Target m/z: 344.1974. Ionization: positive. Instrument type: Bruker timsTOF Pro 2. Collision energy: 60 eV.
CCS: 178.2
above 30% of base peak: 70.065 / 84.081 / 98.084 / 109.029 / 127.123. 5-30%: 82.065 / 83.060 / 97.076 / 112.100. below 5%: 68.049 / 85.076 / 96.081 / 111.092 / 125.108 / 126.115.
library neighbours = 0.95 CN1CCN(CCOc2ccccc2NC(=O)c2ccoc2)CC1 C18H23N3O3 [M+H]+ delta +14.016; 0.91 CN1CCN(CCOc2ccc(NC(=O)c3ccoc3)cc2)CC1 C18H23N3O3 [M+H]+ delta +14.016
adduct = [M+H]+
candidate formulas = C10H27FN7O3P (+1.2 ppm), C19H25N3O3 (+1.5 ppm), C9H26FN9O2S (-3.8 ppm), C17H24F3N3O (+8.7 ppm), C15H21N9O (+9.4 ppm); 39 CHNOPSFCl formulas within 10 ppm
formula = C19H25N3O3
fragments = 109.029 C6H5O2+, 84.081 C5H10N+, 70.065 C4H8N+
groups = amide; tertiary amine; benzene ring; piperazine; furan
smiles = Cc1occc1C(=O)Nc1ccccc1OCCN1CCN(C)CC1
